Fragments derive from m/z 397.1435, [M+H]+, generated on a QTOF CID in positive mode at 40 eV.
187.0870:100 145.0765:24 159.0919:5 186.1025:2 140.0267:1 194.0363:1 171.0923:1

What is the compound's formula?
C21H21ClN4O2
Equivalents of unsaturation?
13
Inferred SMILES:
Cc1cccc2[nH]c(CCC(=O)NC3CCN(c4cccc(Cl)c4)C3=O)nc12
